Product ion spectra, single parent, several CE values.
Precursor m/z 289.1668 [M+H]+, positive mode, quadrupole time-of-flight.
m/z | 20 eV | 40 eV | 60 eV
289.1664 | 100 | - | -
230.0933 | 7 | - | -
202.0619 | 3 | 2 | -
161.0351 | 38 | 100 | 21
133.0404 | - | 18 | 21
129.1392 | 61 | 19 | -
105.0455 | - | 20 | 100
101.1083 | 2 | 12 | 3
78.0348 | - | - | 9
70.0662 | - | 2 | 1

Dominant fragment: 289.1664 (C15H21N4O2+) at low energy, 105.0455 (C6H5N2+) at high energy.
Write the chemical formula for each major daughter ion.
161.0351 C8H5N2O2+; 133.0404 C7H5N2O+; 129.1392 C7H17N2+; 105.0455 C6H5N2+; 101.1083 C5H13N2+
Neutral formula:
C15H20N4O2
Putative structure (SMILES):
CCCN(C(=O)c1cccc2[nH]c(=O)[nH]c12)C1CCNC1
